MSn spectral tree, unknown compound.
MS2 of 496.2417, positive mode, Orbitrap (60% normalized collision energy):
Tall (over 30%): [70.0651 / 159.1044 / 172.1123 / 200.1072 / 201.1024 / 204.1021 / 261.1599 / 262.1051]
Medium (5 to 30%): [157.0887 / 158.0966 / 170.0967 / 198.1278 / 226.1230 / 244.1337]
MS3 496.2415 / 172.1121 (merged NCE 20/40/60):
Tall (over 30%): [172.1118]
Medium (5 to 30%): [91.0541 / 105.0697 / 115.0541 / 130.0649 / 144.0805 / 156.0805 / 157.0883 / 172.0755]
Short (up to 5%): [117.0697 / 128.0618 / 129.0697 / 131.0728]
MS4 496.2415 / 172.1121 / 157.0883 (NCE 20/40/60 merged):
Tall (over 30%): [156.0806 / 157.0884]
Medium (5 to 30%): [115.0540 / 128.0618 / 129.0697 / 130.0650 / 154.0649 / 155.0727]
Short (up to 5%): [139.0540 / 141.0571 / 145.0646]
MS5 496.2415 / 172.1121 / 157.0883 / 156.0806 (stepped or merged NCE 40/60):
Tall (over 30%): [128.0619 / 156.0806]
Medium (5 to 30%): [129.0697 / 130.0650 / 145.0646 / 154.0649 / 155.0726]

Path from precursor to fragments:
C25H33F3N3O4+, minus C13H19F3N2O4 gives C12H14N+, minus CH3 gives C11H11N+, minus H gives C11H10N+
{"adduct": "[M+H]+", "formula": "C25H32F3N3O4", "name": "Silodosin", "smiles": "CC(Cc1cc2c(c(C(N)=O)c1)N(CCCO)CC2)NCCOc1ccccc1OCC(F)(F)F"}
